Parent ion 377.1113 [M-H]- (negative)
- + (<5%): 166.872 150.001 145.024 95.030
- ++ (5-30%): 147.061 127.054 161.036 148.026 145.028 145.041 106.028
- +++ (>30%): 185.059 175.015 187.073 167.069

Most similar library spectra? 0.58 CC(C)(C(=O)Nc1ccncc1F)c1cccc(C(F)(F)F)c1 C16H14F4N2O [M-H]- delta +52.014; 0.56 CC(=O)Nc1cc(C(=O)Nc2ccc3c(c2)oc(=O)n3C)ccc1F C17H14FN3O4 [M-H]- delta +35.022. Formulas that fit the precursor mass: C19H17F3N2O3 (-1.5 ppm), C14H23FN4O3S2 (-2.6 ppm), C24H23ClS (-6.1 ppm), C13H22N4O7S (-6.2 ppm), C12H26Cl2FN4O2P (+8.3 ppm); 141 CHNOPSFCl formulas within 10 ppm. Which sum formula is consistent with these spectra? C19H17F3N2O3. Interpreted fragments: 187.073 C10H10F3-, 185.059 C10H8F3-, 175.015 C8H3N2O3-. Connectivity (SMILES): Cn1c(=O)oc2cc(NC(=O)C(C)(C)c3cccc(C(F)(F)F)c3)ccc21. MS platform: Bruker timsTOF Pro 2. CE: 60 eV. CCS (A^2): 200.8.
